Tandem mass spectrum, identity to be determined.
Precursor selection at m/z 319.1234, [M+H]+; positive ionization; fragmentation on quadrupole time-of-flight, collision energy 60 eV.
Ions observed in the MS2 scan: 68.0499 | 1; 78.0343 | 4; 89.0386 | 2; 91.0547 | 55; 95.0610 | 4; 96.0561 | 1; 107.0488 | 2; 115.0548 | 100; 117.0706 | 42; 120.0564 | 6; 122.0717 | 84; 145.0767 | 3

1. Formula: C15H18N4O2S
2. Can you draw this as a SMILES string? O=S(=O)(NC1CCCn2ncnc21)c1ccc2c(c1)CCC2
3. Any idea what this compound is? N-{5H,6H,7H,8H-[1,2,4]triazolo[1,5-a]pyridin-8-yl}-2,3-dihydro-1H-indene-5-sulfonamide
